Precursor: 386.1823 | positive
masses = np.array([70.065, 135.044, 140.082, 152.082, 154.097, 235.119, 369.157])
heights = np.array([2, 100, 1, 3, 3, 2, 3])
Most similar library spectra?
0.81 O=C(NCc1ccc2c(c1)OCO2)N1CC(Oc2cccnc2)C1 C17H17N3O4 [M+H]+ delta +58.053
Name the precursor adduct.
[M+H]+
Formula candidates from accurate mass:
C19H23N5O4 (+0.1 ppm), C18H31Cl2F2NO (-0.1 ppm), C12H20F5N9 (-3.0 ppm); 36 CHNOPSFCl formulas within 5 ppm
Neutral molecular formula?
C19H23N5O4
Deduced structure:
CN(C)c1cncc(OC2CCN(C(=O)NCc3ccc4c(c3)OCO4)C2)n1
Instrument:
Orbitrap ID-X
CE:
NCE 30%
